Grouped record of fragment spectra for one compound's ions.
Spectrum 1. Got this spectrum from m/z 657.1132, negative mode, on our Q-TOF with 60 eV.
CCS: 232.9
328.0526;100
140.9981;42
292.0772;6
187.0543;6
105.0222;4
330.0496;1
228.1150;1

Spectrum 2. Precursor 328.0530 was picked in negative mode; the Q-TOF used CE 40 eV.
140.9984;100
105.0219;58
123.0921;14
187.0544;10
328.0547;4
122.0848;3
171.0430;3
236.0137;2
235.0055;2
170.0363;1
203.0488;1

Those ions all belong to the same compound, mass 329.0602 from 657.1132 as [2M-H]-; 329.0603 from 328.0530 as [M-H]-.
{"formula": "C13H16ClN3O3S", "fragments": "from the [2M-H]- precursor, 328.0526 C13H15ClN3O3S-; 187.0543 C7H11N2O2S-", "smiles": "CC(C)Cn1cnc(S(=O)(=O)Nc2cc(O)ccc2Cl)c1"}
